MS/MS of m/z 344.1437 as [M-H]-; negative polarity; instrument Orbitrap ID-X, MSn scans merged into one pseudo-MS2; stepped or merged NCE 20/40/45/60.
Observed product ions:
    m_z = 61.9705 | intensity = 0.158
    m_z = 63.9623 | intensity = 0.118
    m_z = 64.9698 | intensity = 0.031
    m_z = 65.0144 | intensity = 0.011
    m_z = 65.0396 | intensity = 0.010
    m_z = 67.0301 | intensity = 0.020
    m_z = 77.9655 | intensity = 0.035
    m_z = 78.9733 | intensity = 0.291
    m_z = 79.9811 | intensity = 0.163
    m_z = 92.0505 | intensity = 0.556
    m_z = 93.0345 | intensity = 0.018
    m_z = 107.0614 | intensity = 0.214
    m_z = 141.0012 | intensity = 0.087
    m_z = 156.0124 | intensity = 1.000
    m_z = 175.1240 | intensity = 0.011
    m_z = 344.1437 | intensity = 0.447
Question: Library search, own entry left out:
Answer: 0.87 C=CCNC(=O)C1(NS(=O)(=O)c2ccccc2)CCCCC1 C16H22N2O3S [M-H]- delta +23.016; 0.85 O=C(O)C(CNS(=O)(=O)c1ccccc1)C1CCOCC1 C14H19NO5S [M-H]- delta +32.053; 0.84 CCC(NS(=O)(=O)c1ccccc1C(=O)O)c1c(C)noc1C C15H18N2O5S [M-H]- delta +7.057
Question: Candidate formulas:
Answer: C18H23N3O2S (-0.4 ppm), C10H25ClFN7OS (-1.2 ppm), C16H25FNO4P (+1.3 ppm), C10H27N5O4S2 (+1.5 ppm), C15H24FN3O3S (-3.7 ppm); 27 CHNOPSFCl formulas within 5 ppm
Question: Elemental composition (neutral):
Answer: C18H23N3O2S
Question: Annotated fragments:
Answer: 156.0124 C6H6NO2S-; 92.0505 C6H6N-; 78.9733 HNO2S-
Question: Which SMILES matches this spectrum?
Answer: Cc1cc(N2CCC(CNS(=O)(=O)c3ccccc3)CC2)ccn1
